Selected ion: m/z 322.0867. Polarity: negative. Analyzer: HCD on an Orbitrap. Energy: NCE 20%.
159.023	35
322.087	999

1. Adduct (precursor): [M-H]-
2. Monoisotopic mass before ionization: 323.0940
3. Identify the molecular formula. C14H17N3O4S
4. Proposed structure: CC1=NS(=O)(=O)NC(C)=C1CCC(=O)Nc1ccc(O)cc1
